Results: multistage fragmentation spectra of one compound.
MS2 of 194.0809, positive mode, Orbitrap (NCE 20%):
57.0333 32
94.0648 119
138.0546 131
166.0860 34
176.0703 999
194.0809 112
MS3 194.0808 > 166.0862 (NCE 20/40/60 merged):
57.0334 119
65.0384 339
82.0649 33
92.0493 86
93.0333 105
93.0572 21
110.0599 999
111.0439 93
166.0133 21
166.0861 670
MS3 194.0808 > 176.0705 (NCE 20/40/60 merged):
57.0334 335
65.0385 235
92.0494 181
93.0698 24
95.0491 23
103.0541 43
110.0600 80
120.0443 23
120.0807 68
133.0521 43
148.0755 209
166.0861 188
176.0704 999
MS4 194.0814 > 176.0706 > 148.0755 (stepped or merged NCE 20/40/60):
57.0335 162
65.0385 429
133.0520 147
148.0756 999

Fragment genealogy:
C10H12NO3+ -(CO)-> C9H12NO2+
C10H12NO3+ -(H2O)-> C10H10NO2+ -(CO)-> C9H10NO+
Precursor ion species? [M+H]+. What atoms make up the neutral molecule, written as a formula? C10H11NO3. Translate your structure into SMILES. CCC(=O)Nc1cccc(C(=O)O)c1.
